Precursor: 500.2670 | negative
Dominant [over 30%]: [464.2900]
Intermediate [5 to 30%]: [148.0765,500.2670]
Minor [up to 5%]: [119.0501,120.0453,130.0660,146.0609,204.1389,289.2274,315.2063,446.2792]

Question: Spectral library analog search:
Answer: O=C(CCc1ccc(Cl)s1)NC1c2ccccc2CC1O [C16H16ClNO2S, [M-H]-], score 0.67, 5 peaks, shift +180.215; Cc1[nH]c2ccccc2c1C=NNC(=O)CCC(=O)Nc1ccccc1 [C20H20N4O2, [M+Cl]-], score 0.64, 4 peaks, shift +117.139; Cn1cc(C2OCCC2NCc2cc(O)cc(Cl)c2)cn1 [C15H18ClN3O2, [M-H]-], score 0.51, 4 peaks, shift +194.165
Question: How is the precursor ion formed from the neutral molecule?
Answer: [M+Cl]-
Question: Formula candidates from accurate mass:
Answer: C21H36FN9O2 (0.0 ppm), C24H35N9O (+2.5 ppm), C28H39N3O3 (-3.3 ppm); 31 CHNOPSFCl formulas within 5 ppm
Question: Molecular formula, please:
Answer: C28H39N3O3
Question: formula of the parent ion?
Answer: C28H39ClN3O3-
Question: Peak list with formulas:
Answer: 464.2900 C28H38N3O3-, 315.2063 C19H27N2O2-, 148.0765 C9H10NO-, 146.0609 C9H8NO-
Question: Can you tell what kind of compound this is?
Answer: Organoheterocyclic compounds > Piperidines > Phenylpiperidines
Question: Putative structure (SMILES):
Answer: CC(C)C(CN1CCC(C)(c2cccc(O)c2)C(C)C1)NC(=O)C1Cc2ccc(O)cc2CN1
Question: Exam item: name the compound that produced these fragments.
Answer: JDTic
Question: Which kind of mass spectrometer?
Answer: Orbitrap ID-X, MSn scans merged into one pseudo-MS2
Question: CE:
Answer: stepped or merged NCE 15/20/40/60
